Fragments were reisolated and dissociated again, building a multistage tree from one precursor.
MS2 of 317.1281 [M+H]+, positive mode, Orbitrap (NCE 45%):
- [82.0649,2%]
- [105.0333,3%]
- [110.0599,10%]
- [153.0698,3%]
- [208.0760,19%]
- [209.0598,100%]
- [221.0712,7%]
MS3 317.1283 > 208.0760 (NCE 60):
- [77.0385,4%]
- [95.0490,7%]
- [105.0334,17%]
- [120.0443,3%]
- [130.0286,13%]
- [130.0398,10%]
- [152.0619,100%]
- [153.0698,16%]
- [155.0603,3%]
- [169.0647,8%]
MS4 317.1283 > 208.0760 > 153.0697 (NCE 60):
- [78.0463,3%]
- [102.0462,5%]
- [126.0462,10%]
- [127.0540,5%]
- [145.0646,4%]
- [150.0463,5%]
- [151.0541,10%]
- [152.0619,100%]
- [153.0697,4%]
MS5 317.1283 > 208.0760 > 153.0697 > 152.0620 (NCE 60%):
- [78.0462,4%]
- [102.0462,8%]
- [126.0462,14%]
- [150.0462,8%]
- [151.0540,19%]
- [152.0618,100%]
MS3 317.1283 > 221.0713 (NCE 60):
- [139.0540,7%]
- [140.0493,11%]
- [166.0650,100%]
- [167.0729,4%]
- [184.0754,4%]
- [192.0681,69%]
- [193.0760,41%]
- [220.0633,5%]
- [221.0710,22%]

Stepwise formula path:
C20H17N2O2+ -(C6H7NO)-> C14H10NO+ -(C2HNO)-> C12H9+ -(H)-> C12H8+
C20H17N2O2+ -(C6H8O)-> C14H9N2O+
Q: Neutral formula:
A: C20H16N2O2
Q: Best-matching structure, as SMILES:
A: O=C(NCc1cccnc1)c1ccccc1C(=O)c1ccccc1
